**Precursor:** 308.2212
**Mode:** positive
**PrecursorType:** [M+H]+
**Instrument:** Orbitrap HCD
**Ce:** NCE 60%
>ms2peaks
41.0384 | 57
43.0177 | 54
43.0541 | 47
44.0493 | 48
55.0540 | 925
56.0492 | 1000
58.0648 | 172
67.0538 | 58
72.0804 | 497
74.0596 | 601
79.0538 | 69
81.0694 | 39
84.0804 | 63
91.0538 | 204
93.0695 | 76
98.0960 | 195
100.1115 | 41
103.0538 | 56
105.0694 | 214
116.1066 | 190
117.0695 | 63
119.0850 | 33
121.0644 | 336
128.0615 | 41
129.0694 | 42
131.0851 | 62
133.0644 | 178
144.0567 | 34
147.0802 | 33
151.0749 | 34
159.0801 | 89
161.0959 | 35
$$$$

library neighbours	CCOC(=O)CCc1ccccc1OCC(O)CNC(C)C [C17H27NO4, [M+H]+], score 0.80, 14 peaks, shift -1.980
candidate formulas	C11H26FN7O2 (+2.4 ppm), C18H29NO3 (-2.7 ppm), C11H29N7OS (-4.9 ppm); 6 CHNOPSFCl formulas within 5 ppm
formula	C18H29NO3
fragments	121.0644 C8H9O+, 74.0596 C3H8NO+, 72.0804 C4H10N+, 56.0492 C3H6N+, 55.0540 C4H7+
diagnostic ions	91.0538 = benzyl/tropylium
smiles	CC(C)NCC(O)COc1ccc(CCOCC2CC2)cc1
name	Levobetaxolol
